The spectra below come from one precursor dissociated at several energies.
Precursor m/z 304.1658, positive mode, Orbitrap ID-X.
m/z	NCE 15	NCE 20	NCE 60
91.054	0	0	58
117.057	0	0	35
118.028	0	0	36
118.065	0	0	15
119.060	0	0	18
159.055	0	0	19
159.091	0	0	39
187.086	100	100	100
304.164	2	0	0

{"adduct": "[M+H]+", "fragments": "187.086 C11H11N2O+, 159.091 C10H11N2+, 159.055 C9H7N2O+, 119.060 C7H7N2+, 118.065 C8H8N+, 118.028 C7H4NO+, 117.057 C8H7N+", "formula": "C16H21N3O3", "smiles": "COC(=O)CCCNC(=O)c1ccc(N2CCC(C)=N2)cc1"}
